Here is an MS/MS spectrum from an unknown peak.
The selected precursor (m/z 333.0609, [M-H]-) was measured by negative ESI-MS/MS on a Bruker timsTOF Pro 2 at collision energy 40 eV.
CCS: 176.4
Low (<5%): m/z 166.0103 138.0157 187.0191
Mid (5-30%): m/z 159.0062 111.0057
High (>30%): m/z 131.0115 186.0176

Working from [M-H]-: M = 333.0609 + 1.0073 = 334.0682 Da.
We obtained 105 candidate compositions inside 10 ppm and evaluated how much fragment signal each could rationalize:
C15H9F3N4O2 +1.2 ppm, 100%
C10H7FN10O3 -1.5 ppm, 100%
C12H10F4N4O3 -2.2 ppm, 100%
Tie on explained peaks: C15H9F3N4O2 vs C10H7FN10O3. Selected C15H9F3N4O2 at +1.2 ppm, RDBE 12.
What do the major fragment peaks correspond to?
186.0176 C8H3F3NO-, loss of C7H5N3O
166.0103 C8H2F2NO-, loss of C7H6FN3O
159.0062 C7H2F3O-, loss of C8H6N4O
131.0115 C6H2F3-, loss of C9H6N4O2
111.0057 C6HF2-, loss of C9H7FN4O2
The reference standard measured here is 3,4,5-trifluoro-N-{[3-(pyridin-2-yl)-1,2,4-oxadiazol-5-yl]methyl}benzamide, C15H9F3N4O2, O=C(NCc1nc(-c2ccccn2)no1)c1cc(F)c(F)c(F)c1.
